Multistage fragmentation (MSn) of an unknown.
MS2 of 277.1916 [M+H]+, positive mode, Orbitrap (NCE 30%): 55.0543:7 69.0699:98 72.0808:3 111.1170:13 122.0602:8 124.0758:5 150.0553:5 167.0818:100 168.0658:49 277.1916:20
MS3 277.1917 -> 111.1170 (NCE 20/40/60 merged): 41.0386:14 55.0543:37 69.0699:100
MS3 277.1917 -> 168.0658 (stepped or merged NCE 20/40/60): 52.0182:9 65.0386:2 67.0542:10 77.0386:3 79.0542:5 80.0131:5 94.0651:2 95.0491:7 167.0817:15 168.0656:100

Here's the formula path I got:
C16H25N2O2+ -(C8H10N2O2)-> C8H15+
Question: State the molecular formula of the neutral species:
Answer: C16H24N2O2
Question: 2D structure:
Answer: CC1CCCCC1CNC(=O)c1noc2c1CCCC2
